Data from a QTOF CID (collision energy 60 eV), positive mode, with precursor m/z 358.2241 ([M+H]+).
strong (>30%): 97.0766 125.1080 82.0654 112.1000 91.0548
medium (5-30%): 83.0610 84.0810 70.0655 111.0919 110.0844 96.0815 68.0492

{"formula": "C19H27N5O2", "smiles": "CCc1noc(C(C)N2CCN(CC(=O)NCc3ccccc3)CC2)n1"}
